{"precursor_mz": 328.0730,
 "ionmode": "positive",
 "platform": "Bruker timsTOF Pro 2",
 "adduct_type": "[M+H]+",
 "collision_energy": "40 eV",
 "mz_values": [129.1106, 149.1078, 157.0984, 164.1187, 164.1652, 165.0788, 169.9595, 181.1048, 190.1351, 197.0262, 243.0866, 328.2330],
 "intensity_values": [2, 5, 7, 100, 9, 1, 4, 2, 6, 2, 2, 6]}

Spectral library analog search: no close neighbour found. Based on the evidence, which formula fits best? C13H15Cl2N5O. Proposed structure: CN(C(=O)c1nnn(C(C)(C)C)n1)c1c(Cl)cccc1Cl.
